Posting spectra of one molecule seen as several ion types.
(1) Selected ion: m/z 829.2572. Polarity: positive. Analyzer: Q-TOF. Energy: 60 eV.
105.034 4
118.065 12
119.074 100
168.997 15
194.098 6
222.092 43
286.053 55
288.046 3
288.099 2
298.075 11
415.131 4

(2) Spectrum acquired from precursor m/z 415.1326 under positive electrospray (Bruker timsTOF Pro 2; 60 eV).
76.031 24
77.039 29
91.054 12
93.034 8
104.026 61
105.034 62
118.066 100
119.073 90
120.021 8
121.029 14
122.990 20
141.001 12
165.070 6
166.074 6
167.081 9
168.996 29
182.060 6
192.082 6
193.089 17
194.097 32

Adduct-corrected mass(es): 414.1250 from 829.2572 as [2M+H]+, 414.1253 from 415.1326 as [M+H]+.
FORMULA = C21H22N2O5S
FRAGMENTS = from the [2M+H]+ precursor, 298.075 C13H16NO5S+, 286.053 C15H12NO3S+, 168.997 C7H5O3S+, 119.074 C8H9N+, 118.065 C8H8N+
SMILES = O=C(OCC(=O)N1CCCC1)c1cccc(S(=O)(=O)N2CCc3ccccc32)c1
